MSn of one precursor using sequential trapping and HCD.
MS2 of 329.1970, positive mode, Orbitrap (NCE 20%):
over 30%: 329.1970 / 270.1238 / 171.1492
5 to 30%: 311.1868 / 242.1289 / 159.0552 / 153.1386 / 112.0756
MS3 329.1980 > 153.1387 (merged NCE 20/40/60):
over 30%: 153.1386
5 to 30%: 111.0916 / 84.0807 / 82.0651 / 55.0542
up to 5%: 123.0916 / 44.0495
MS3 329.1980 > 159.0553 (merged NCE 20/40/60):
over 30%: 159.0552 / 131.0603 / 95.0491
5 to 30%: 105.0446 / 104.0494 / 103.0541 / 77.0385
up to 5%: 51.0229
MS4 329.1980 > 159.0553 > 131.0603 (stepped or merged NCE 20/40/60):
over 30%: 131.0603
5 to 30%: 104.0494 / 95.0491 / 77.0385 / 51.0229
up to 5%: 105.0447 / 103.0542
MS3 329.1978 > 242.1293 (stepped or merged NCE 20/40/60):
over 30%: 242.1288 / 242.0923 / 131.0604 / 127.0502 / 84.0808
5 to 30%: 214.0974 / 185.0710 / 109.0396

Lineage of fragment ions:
C18H25N4O2+ -(C9H8N2O2)-> C9H17N2+
C18H25N4O2+ -(C9H18N2O)-> C9H7N2O+ -(CO)-> C8H7N2+
C18H25N4O2+ -(C4H9NO)-> C14H16N3O+
1. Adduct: [M+H]+
2. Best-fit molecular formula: C18H24N4O2
3. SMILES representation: CCCNC(=O)C1CCCN(C(=O)Cc2ccc3cn[nH]c3c2)C1
